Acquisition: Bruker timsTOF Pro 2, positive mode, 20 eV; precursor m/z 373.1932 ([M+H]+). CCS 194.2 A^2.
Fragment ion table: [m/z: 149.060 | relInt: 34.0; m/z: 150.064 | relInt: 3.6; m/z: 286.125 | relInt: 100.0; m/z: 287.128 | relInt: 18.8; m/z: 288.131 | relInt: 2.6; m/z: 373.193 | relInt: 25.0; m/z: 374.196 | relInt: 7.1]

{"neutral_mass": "372.1849", "fragments": "286.125 C17H17FNO2+", "neutral_losses": "C4H9NO (morpholine) to 286.125", "formula": "C21H25FN2O3", "groups": "amide, methoxy, tertiary amine, benzene ring, morpholine, aryl fluoride", "smiles": "COCc1cccc(C(=O)NCC(c2cccc(F)c2)N2CCOCC2)c1"}
